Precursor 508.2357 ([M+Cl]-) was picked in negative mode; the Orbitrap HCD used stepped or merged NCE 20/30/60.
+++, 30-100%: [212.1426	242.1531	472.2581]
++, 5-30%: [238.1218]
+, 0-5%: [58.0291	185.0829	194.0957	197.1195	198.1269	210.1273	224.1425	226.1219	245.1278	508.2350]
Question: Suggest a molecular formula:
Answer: C29H35N3O3
Question: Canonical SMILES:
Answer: CCc1cccc2c3c([nH]c12)C(CC)(CC(=O)NCC1CC(=O)N(Cc2ccccc2)C1)OCC3
